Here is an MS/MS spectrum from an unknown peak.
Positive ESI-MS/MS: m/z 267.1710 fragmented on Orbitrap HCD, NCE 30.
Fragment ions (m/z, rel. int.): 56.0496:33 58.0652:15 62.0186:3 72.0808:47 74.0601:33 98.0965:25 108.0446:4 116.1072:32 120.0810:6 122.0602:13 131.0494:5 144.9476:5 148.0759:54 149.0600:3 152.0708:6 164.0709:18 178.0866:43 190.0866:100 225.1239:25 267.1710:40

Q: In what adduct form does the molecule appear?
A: [M+H]+
Q: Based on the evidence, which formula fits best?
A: C14H22N2O3
Q: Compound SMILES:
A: c1cc(NC(C)=O)ccc1OCC(O)CNC(C)C
Q: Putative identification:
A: practolol
